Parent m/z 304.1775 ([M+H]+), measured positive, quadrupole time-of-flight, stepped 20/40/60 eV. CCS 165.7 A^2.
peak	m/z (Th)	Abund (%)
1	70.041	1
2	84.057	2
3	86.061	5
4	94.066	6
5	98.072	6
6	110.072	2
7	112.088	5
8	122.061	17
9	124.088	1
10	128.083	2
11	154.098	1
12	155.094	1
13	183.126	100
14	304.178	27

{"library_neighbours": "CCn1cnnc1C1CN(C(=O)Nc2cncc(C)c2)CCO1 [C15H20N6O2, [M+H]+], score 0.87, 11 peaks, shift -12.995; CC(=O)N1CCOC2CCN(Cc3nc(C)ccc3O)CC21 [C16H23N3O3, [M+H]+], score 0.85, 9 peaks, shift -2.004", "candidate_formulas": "C12H22FN5O3 (-1.5 ppm), C15H21N5O2 (+2.3 ppm), C14H26ClN3O2 (-3.7 ppm), C9H23F2N5O4 (-5.2 ppm), C14H25NO6 (+6.7 ppm); 14 CHNOPSFCl formulas within 10 ppm", "formula": "C15H21N5O2", "smiles": "CCn1cnnc1C1CN(Cc2nc(C)ccc2O)CCO1"}
